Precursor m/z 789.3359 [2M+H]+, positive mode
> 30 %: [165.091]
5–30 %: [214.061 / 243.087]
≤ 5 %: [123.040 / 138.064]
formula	C21H22N4O4
fragments	243.087 C12H11N4O2+, 214.061 C11H8N3O2+, 165.091 C10H13O2+
name	N3-[(3-ethoxy-4-methoxyphenyl)methyl]-1-phenyl-1H-pyrazole-3,5-dicarboxamide
smiles	CCOc1cc(CNC(=O)c2cc(C(N)=O)n(-c3ccccc3)n2)ccc1OC
instrument	Bruker timsTOF Pro 2
collision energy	40 eV
ccs	275.6
